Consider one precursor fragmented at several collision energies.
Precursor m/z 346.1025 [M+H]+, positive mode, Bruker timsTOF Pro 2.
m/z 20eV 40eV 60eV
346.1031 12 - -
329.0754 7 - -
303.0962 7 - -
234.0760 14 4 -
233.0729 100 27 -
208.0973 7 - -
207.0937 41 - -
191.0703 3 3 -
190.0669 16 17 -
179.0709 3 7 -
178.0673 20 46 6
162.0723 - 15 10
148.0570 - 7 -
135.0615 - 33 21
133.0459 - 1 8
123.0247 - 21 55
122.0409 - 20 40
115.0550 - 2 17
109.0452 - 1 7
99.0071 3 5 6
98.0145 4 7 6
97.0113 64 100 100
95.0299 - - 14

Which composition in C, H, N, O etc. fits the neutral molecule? C17H16FN3O2S. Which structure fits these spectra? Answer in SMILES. O=C(NCCc1coc(-c2ccc(F)cc2)n1)NCc1cccs1.
